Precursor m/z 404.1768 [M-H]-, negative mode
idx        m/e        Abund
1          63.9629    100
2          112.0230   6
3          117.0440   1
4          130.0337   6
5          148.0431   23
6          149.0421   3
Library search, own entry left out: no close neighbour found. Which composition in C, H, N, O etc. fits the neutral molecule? C19H27N5O3S. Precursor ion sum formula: C19H26N5O3S-. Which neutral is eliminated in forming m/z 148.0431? C14H16N4O. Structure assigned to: N-cyclopentyl-1-[1-methyl-5-(1H-pyrrol-1-yl)-1H-pyrazole-4-carbonyl]piperidine-3-sulfonamide. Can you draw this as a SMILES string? Cn1ncc(C(=O)N2CCCC(S(=O)(=O)NC3CCCC3)C2)c1-n1cccc1. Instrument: Bruker timsTOF Pro 2. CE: 60 eV. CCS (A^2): 192.5.
